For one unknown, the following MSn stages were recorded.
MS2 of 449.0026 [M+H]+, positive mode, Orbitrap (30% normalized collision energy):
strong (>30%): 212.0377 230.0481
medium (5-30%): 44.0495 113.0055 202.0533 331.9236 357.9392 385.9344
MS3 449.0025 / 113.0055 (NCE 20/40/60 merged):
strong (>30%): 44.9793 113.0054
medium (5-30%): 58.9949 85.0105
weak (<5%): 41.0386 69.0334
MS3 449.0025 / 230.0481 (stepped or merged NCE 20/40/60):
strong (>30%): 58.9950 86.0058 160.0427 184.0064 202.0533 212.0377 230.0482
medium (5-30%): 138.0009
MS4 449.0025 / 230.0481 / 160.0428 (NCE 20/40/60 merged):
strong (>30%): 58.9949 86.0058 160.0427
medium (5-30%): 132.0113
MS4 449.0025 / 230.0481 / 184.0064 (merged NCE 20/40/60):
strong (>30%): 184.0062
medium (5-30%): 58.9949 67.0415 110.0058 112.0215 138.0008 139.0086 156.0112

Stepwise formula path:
C15H18IN2O4S+, minus C10H13IN2O3 gives C5H5OS+
C15H18IN2O4S+, minus C6H6IN gives C9H12NO4S+, minus C3H2O2 gives C6H10NO2S+
C15H18IN2O4S+, minus C6H6IN gives C9H12NO4S+, minus C2H6O gives C7H6NO3S+
Formula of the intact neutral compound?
C15H17IN2O4S
Write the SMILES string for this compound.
CCOC(=O)C(N)CSC1CC(=O)N(c2ccc(I)cc2)C1=O
